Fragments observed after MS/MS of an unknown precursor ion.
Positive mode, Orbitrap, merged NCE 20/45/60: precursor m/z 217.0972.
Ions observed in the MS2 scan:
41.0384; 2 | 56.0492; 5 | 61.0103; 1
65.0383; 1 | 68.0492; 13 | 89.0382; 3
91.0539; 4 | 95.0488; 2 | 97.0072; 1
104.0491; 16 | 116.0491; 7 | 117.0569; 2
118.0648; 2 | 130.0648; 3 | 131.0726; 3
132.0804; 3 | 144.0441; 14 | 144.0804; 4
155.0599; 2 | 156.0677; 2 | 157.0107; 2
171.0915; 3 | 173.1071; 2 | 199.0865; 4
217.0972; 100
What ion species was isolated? [M+H]+. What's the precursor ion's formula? C12H13N2O2+. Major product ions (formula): 199.0865 C12H11N2O+. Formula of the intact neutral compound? C12H12N2O2. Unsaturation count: 8. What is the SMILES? CCc1[nH]c(-c2ccccc2)nc1C(=O)O.
